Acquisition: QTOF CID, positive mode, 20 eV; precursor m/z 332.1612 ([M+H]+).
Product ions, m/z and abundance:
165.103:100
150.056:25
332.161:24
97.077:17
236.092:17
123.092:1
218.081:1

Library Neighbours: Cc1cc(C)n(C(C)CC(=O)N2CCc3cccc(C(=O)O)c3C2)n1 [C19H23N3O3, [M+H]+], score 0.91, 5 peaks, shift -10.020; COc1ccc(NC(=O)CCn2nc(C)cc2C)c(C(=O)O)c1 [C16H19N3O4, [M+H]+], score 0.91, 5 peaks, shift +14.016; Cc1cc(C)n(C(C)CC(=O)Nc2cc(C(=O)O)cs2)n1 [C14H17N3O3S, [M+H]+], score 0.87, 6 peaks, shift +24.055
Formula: C17H21N3O4
Fragments: 165.103 C9H13N2O+; 150.056 C8H8NO2+; 97.077 C5H9N2+
Rdbe: 9
Smiles: c1c(C)nn(C(C)CC(=O)Nc2ccc(C(=O)O)cc2OC)c1C
